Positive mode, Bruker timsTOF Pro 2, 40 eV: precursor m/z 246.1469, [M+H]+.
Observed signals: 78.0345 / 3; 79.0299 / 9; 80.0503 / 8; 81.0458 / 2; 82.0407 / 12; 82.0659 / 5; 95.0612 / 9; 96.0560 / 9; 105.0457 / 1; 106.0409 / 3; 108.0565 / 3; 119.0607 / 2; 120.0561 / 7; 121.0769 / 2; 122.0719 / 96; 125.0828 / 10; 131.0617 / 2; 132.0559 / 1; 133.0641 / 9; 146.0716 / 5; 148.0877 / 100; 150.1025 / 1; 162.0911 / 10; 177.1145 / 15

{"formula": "C11H15N7", "smiles": "c1cnc(N2CCN(Cc3nc[nH]n3)CC2)nc1"}
